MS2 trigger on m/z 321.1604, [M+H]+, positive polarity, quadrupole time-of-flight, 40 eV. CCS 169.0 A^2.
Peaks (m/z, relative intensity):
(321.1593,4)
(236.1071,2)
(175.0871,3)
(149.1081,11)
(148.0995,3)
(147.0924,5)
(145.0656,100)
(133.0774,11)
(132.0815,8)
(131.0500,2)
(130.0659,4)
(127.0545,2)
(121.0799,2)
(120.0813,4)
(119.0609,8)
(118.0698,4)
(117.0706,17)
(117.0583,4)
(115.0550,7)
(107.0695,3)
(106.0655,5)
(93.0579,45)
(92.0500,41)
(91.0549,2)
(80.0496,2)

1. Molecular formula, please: C20H20N2O2
2. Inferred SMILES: CC(C(=O)N(Cc1cccnc1)C1CC1)c1cc2ccccc2o1
3. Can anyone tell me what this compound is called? 2-(1-benzofuran-2-yl)-N-cyclopropyl-N-[(pyridin-3-yl)methyl]propanamide
